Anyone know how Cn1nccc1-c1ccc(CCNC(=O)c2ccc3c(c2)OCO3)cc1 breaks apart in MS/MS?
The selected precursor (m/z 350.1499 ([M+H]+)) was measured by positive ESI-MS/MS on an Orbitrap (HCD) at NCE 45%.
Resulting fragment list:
185.1073 999 C12H13N2+
149.0232 423 C8H5O3+
350.1494 174 C20H20N3O3+
172.0995 82 C11H12N2+
144.0807 59
171.0916 57 C11H11N2+
158.0963 40
